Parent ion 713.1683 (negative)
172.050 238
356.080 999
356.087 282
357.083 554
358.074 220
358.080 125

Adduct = [2M-H]-
Formula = C18H16ClN3O3
Fragments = 356.080 C18H15ClN3O3-
Groups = amide; benzene ring; morpholine; imidazole; aryl chloride
Smiles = [nH]1c(=O)[nH]c2ccc(C(=O)N3CCOC(c4ccc(Cl)cc4)C3)cc12
Instrument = Bruker timsTOF Pro 2
Collision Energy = 60 eV
Ccs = 267.4
